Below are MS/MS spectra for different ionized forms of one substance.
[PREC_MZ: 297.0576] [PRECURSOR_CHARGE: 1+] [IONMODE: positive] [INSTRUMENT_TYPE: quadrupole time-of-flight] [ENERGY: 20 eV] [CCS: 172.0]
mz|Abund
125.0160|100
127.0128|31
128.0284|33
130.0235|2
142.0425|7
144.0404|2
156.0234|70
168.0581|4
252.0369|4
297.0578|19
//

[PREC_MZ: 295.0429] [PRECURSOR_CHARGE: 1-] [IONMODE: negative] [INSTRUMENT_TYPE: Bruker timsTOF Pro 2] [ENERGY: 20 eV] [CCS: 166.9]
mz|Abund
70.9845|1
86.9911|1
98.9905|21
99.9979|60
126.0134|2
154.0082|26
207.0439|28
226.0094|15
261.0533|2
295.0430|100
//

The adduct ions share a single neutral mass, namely 296.0503 from 297.0576 as [M+H]+, 296.0502 from 295.0429 as [M-H]-.
{"formula": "C12H13ClN4OS", "fragments": "from the [M+H]+ precursor, 168.0581 C9H11ClN+, 156.0234 C5H6N3OS+, 142.0425 C7H9ClN+, 128.0284 C4H6N3S+, 125.0160 C7H6Cl+", "smiles": "CC(Sc1nnc[nH]1)C(=O)NCc1ccc(Cl)cc1"}
